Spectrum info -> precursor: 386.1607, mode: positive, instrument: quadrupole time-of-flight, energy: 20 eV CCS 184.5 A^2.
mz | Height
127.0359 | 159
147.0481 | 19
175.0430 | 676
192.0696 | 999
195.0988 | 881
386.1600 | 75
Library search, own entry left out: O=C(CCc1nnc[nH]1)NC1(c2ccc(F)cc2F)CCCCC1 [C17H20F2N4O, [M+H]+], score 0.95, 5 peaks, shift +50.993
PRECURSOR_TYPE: [M+H]+
Predicted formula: C19H25F2NO3S
Exercise: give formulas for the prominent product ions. 195.0988 C12H13F2+; 192.0696 C7H14NO3S+; 175.0430 C7H11O3S+; 127.0359 C7H5F2+
Identify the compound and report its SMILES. O=C(CC1CCCS(=O)(=O)C1)NC1(c2ccc(F)cc2F)CCCCC1
